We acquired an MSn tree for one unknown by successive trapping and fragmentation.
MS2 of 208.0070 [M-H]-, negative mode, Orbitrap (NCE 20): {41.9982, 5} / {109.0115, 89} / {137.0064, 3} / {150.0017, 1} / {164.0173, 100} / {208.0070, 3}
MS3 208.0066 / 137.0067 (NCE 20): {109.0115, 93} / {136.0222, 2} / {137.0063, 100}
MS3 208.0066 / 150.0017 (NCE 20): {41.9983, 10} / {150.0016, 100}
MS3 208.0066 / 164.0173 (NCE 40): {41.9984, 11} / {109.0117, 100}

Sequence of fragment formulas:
C9H6NO3S-, minus C2H2O2 gives C7H4NOS-
C9H6NO3S-, minus CO2 gives C8H6NOS-
1. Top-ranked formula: C9H7NO3S
2. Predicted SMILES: O=C(O)Cn1sc2ccccc2c1=O
